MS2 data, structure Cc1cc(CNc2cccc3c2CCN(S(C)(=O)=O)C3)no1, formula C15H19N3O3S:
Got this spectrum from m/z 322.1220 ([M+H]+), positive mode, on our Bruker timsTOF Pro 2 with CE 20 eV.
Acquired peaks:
131.074 (0.04) (C9H9N+)
132.081 (0.06) (C9H10N+)
144.082 (0.05) (C10H10N+)
146.085 (0.07) (C9H10N2+)
159.092 (0.33) (C10H11N2+)
183.093 (0.04)
184.099 (0.03)
200.118 (0.06) (C12H14N3+)
213.103 (0.21) (C13H13N2O+)
215.116 (0.06)
226.077 (0.22) (C10H14N2O2S+)
226.111 (0.05) (C14H14N2O+)
227.118 (0.16) (C14H15N2O+)
239.086 (0.57) (C11H15N2O2S+)
243.137 (0.47) (C14H17N3O+)
322.123 (1.00) (C15H20N3O3S+)
Collision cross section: 170.8
